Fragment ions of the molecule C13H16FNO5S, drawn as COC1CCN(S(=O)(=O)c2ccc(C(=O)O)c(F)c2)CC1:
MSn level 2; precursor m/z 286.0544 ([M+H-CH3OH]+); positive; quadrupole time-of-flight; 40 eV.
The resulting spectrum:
139.019 : 100
128.050 : 49
146.062 : 37
83.029 : 36
167.025 : 12
121.009 : 10
118.068 : 8
111.023 : 4
